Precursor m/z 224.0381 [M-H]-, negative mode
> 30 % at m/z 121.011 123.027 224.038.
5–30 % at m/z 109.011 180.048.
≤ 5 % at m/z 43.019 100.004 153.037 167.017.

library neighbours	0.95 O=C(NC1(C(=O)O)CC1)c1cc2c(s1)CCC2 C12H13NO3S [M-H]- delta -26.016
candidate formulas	C5H12ClN5OS (+1.2 ppm), C8H13F2NS2 (-1.7 ppm), C7H9F2NO5 (+2.2 ppm), C10H11NO3S (-2.6 ppm), C8H5F2N5O (-3.7 ppm); 6 CHNOPSFCl formulas within 5 ppm
formula	C10H11NO3S
smiles	O=C(O)CNC(=O)c1cc2c(s1)CCC2
instrument	Orbitrap ID-X
collision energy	20% (normalized)
